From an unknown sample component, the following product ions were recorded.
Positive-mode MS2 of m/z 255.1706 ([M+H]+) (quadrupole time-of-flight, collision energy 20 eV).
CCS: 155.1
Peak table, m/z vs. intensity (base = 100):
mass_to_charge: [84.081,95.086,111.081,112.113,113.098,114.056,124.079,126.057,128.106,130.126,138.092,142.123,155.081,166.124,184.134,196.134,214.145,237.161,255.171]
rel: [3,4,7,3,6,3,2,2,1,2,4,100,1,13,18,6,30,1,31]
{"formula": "C13H22N2O3", "smiles": "CC(=O)N1CC(C(=O)N2CCCC2CCCO)C1", "name": "1-{3-[2-(3-hydroxypropyl)pyrrolidine-1-carbonyl]azetidin-1-yl}ethan-1-one"}
